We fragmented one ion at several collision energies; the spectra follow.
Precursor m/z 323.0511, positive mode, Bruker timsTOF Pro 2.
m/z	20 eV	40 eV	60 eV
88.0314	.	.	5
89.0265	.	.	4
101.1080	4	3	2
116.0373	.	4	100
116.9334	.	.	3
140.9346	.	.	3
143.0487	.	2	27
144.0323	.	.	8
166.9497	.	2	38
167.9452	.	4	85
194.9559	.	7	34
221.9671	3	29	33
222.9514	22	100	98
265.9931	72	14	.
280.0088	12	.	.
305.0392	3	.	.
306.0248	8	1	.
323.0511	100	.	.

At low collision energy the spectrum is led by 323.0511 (C13H16BrN4O+); at high energy, 116.0373 (C7H4N2+) takes over.
ADDUCT: [M+H]+
FRAGMENTS: 280.0088 C11H11BrN3O+; 265.9931 C10H9BrN3O+; 222.9514 C8H4BrN2O+; 221.9671 C8H5BrN3+; 194.9559 C7H4BrN2+; 116.0373 C7H4N2+
FORMULA: C13H15BrN4O
SMILES: CC1CN(C(=O)c2n[nH]c3ccc(Br)cc23)CCN1
